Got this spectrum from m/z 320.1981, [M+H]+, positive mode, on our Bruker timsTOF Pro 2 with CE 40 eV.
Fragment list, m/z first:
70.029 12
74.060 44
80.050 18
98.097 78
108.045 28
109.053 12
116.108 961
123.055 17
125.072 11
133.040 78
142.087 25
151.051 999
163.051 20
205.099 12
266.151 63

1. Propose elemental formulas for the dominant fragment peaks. 266.151 C13H20N3O3+; 151.051 C7H7N2O2+; 133.040 C7H5N2O+; 116.108 C6H14NO+; 98.097 C6H12N+; 74.060 C3H8NO+
2. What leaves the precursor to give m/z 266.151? C4H6
3. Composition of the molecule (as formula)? C17H25N3O3
4. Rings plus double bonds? 7
5. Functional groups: urea; pyridine; morpholine
6. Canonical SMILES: CCC1CN(C(=O)NCc2ccnc(OCC3CC3)c2)CCO1
